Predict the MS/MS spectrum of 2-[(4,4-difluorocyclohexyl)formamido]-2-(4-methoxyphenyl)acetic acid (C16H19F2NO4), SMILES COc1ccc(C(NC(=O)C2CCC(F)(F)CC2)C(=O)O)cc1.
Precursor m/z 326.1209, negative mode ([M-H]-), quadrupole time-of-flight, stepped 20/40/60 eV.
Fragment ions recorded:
high (>30%) | 262.1252, 120.0455, 282.1316
mid (5-30%) | 267.1081, 242.1191, 93.0343, 118.0302
low (<5%) | 162.0555, 134.0616, 136.0774, 246.0934
Collision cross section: 181.6
